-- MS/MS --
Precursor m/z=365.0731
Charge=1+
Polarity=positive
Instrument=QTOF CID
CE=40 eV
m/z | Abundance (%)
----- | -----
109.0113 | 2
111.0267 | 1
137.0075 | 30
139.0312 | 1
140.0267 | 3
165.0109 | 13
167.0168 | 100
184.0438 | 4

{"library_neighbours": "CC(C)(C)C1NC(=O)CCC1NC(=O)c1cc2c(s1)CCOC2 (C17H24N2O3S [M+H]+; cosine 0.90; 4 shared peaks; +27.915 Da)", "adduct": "[M+H]+", "neutral_mass": "364.0648", "formula": "C17H17ClN2O3S", "precursor_ion": "C17H18ClN2O3S+", "fragments": "184.0438 C8H10NO2S+; 167.0168 C8H7O2S+; 165.0109 C9H6ClO+; 137.0075 C7H5OS+", "rdbe": "10", "groups": "amide, benzene ring, thiophene, aryl chloride", "smiles": "NC(=O)CC(NC(=O)c1cc2c(s1)CCOC2)c1cccc(Cl)c1"}
